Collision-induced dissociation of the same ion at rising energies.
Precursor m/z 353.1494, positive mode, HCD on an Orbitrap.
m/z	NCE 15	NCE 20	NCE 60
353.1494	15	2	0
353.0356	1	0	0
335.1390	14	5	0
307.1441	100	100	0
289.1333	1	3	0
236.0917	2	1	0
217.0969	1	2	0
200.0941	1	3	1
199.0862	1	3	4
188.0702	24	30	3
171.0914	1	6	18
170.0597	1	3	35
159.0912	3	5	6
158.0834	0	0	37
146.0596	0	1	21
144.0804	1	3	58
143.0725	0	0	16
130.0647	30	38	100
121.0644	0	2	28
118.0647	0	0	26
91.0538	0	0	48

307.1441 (C19H19N2O2+) rules the low-energy spectrum, and 130.0647 (C9H8N+) rules the high-energy one.
Q: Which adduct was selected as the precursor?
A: [M+H]+
Q: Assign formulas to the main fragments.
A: 335.1390 C20H19N2O3+; 307.1441 C19H19N2O2+; 188.0702 C11H10NO2+; 171.0914 C11H11N2+; 170.0597 C11H8NO+; 158.0834 C10H10N2+; 146.0596 C9H8NO+; 144.0804 C10H10N+
Q: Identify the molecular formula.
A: C20H20N2O4
Q: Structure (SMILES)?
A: Cc1ccccc1OCC(=O)NC(Cc1c[nH]c2ccccc12)C(=O)O
